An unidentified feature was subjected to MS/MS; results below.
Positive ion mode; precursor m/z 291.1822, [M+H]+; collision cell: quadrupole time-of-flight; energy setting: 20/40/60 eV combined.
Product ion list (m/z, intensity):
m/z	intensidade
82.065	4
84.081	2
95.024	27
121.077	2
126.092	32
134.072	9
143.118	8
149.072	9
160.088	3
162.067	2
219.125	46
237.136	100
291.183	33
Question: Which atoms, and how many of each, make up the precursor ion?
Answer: C15H23N4O2+
Question: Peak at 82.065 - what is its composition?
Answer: C5H8N+
Question: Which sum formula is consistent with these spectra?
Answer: C15H22N4O2
Question: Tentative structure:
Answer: CN1CCC(CNC(=O)c2ccnn2C2CCC2)CC1=O
